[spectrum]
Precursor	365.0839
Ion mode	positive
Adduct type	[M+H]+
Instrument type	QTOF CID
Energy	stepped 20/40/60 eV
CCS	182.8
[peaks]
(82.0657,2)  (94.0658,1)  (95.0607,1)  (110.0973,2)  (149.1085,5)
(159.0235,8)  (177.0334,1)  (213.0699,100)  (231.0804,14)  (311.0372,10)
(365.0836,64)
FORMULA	C16H17ClN4O2S
SMILES	O=S(=O)(Nc1ccc(Cl)cc1C#N)c1cn(CC2CC2)c(CC)n1
